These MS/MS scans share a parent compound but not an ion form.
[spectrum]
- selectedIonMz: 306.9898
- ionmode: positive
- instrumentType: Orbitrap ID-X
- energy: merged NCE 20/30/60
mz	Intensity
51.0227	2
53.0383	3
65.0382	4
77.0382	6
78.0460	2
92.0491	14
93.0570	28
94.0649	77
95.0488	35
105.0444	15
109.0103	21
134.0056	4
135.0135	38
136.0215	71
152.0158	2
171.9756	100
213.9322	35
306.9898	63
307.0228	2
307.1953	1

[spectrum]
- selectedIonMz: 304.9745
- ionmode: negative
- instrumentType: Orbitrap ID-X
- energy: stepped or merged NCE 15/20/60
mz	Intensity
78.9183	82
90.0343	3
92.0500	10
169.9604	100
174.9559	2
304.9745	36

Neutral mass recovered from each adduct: 305.9825 from 306.9898 as [M+H]+; 305.9818 from 304.9745 as [M-H]-.
{"formula": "C13H11BrN2S", "fragments": "from the [M-H]- precursor, 169.9604 C6H5BrN-; 92.0500 C6H6N-; 90.0343 C6H4N-; 78.9183 Br-", "smiles": "S=C(Nc1ccccc1)Nc1ccccc1Br"}
